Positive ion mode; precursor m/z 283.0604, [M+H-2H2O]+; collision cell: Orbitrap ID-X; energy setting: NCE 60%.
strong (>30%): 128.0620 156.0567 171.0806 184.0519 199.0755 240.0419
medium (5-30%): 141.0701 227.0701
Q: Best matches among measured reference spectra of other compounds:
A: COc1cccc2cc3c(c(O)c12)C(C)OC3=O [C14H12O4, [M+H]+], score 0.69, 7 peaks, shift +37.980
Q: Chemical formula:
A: C16H14O7
Q: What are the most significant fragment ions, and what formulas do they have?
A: 240.0419 C14H8O4+, 227.0701 C14H11O3+, 199.0755 C13H11O2+
Q: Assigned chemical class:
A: Benzenoids > Benzene and substituted derivatives > Benzophenones
Q: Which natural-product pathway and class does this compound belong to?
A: Polyketides / Aromatic polyketides
Q: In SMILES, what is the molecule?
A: COC(=O)c1cc(O)cc(O)c1C(=O)c1c(O)cc(C)cc1O
Q: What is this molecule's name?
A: methyl 2-(2,6-dihydroxy-4-methylbenzoyl)-3,5-dihydroxybenzoate
